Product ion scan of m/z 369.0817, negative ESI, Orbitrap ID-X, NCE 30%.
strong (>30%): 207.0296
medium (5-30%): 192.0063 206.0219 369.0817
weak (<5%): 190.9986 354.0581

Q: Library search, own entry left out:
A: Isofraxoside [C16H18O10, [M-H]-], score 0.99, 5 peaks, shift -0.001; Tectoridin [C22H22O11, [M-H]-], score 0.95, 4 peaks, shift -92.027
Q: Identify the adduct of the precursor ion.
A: [M-H]-
Q: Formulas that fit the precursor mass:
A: C12H22F4O4S2 (-1.6 ppm), C9H19Cl2F3N6O2 (-2.4 ppm), C16H18O10 (-2.8 ppm), C19H19N2O2PS (-4.1 ppm), C14H18ClF3N2O4 (-4.7 ppm); 76 CHNOPSFCl formulas within 5 ppm
Q: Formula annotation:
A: C16H18O10
Q: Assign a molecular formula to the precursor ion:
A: C16H17O10-
Q: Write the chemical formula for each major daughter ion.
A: 354.0581 C15H14O10-, 207.0296 C10H7O5-, 206.0219 C10H6O5-, 192.0063 C9H4O5-
Q: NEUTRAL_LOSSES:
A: CH3 (a methyl radical) to 354.0581; C6H10O5 (an anhydrohexose) to 207.0296
Q: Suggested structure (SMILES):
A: COc1cc2ccc(=O)oc2c(OC2OC(CO)C(O)C(O)C2O)c1O
Q: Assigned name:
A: Fraxin
Q: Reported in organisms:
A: Fraxinus ornus, Fraxinus longicuspis and 10 more
